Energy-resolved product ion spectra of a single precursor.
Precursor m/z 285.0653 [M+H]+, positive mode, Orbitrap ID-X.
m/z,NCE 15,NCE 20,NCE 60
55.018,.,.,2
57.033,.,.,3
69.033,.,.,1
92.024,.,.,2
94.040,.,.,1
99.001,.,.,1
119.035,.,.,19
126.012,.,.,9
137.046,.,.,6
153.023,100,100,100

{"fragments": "153.023 C5H5N4S+", "formula": "C10H12N4O4S", "class": "Nucleosides, nucleotides, and analogues > Purine nucleosides", "smiles": "C(O)C1OC(n2cnc3c(=S)nc[nH]c32)C(O)C1O"}
